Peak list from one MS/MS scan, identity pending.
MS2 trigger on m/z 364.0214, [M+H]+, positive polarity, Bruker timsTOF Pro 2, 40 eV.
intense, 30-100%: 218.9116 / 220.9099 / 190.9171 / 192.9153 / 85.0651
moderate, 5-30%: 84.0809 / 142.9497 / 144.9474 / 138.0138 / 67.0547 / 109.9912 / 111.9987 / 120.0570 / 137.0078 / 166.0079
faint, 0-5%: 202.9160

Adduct [M+H]+ -> M = 364.0214 - 1.0073 = 363.0141 Da
Elemental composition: C13H18BrNO4S, +0.4 ppm, RDBE 5.
Breaking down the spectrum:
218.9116 C6H4BrO2S+, loss of C7H15NO2
190.9171 C5H4BrOS+, loss of C8H15NO3
142.9497 C5H4Br+, loss of C8H15NO4S
138.0138 C7H6OS+, loss of C6H13BrNO3
85.0651 C5H9O+, loss of C8H10BrNO3S
84.0809 C5H10N+, loss of C8H9BrO4S
67.0547 C5H7+, loss of C8H12BrNO4S
For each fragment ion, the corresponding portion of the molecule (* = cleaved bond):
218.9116 *c1ccc(Br)cc1S(*)(=O)=O
85.0651 *CC1CCCO1
With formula C13H18BrNO4S, the structure that explains the spectrum is CCOc1ccc(Br)cc1S(=O)(=O)NCC1CCCO1.
